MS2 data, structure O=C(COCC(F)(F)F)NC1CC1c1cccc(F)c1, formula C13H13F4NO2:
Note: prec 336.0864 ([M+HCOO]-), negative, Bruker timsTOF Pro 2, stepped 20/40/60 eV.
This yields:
- S [above 30% of base peak]: 290.0826
- M [5-30%]: 270.0733,230.0627,190.0661,160.0568,202.0691,188.0501,133.0444,250.0672
- W [below 5%]: 222.0725,115.0049,174.0694,172.0550,78.9998,175.0594
